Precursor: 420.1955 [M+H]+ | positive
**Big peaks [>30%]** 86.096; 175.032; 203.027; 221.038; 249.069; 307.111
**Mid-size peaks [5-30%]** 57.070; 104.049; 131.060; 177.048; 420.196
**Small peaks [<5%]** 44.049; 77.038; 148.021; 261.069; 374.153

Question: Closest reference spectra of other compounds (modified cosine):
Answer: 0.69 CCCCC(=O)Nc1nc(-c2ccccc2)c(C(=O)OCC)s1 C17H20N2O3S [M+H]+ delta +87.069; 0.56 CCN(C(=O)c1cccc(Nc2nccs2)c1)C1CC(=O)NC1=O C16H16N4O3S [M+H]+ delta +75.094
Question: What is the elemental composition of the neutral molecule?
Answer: C21H29N3O4S
Question: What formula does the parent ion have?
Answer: C21H30N3O4S+
Question: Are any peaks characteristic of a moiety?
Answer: 57.070 = butyl cation
Question: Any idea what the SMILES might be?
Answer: c12cc3c(nc1sc(C(=O)OCC)c2NC(=O)CNCC(C)C)CC(C)(C)OC3
Question: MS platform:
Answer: Orbitrap ID-X, MSn scans merged into one pseudo-MS2
Question: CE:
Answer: merged NCE 20/30/40/60
